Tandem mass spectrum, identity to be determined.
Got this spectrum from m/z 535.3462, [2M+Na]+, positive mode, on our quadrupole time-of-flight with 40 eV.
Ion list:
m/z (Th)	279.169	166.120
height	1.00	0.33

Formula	C13H24N2O3
Groups	alcohol; urea
Smiles	CN(CC1CCCCC1O)C(=O)NC1CCOC1
